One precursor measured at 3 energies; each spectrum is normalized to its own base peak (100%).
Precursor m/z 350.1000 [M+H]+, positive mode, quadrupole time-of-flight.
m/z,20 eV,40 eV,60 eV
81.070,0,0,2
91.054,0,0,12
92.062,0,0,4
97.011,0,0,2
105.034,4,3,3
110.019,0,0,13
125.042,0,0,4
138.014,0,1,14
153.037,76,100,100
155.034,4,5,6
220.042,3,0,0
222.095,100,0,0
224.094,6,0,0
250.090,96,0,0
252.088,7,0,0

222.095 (C12H16NOS+) dominates at low energy and 153.037 (C8H9OS+) at high energy.
Fragments	250.090 C13H16NO2S+; 222.095 C12H16NOS+; 153.037 C8H9OS+; 138.014 C5H4N3S+; 110.019 C6H6S+
Formula	C16H19N3O2S2
Smiles	CCc1sc(C(=O)N2CCCC2C(=O)Nc2nccs2)cc1C
